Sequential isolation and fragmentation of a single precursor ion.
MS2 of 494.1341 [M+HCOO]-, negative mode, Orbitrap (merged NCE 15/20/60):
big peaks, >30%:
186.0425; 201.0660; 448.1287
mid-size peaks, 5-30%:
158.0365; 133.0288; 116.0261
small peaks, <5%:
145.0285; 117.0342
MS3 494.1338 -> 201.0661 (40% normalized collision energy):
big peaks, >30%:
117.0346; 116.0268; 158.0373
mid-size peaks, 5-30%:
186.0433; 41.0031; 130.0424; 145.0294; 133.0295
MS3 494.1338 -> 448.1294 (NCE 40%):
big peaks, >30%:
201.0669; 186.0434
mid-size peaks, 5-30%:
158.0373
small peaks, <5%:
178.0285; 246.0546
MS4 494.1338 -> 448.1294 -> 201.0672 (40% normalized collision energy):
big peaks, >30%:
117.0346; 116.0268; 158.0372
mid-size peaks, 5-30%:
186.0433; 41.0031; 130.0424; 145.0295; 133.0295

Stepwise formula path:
C23H20F4N3O5- -(CH2O2)-> C22H18F4N3O3- -(C11H9F4NO)-> C11H9N2O2-
Question: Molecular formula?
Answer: C22H19F4N3O3
Question: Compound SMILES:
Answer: COc1ccc(-c2ccc(=O)n(CCCC(=O)Nc3ccc(F)c(C(F)(F)F)c3)n2)cc1
